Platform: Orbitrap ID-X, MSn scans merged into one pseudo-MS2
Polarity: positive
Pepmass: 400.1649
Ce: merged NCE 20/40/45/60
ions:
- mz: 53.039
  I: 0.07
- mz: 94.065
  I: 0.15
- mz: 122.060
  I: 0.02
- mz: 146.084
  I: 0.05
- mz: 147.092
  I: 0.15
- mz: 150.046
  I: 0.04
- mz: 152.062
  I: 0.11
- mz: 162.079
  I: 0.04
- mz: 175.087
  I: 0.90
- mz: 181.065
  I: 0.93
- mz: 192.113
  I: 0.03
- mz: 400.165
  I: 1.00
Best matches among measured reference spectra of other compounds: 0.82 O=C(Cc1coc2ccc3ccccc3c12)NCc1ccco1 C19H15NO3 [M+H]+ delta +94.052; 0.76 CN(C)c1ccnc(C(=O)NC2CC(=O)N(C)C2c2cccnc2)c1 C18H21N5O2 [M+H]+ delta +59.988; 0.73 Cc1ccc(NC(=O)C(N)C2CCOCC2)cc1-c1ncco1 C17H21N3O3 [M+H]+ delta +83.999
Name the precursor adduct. [M+H]+
Possible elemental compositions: C18H22N7O2P (+0.9 ppm), C24H21N3O3 (-1.7 ppm), C13H26FN5O6S (-2.9 ppm); 57 CHNOPSFCl formulas within 5 ppm
Formula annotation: C24H21N3O3
Structure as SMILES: Cn1cc(-c2ccco2)nc1CCNC(=O)C1c2ccccc2Oc2ccccc21
